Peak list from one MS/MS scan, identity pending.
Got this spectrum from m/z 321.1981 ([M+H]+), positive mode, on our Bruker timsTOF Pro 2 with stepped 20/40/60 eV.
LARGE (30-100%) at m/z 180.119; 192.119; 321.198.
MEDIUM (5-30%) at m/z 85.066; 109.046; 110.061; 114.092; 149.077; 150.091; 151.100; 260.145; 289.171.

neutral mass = 320.1900
precursor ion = C18H26FN2O2+
fragments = 192.119 C12H15FN+, 180.119 C11H15FN+, 114.092 C6H12NO+
diagnostic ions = 109.046 = fluorobenzyl
formula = C18H25FN2O2
rdbe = 7
groups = amide, methoxy, secondary amine, benzene ring, piperidine, pyrrolidine, aryl fluoride
smiles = c1cc(CC2CCN(C(=O)C3(OC)CCNCC3)C2)ccc1F
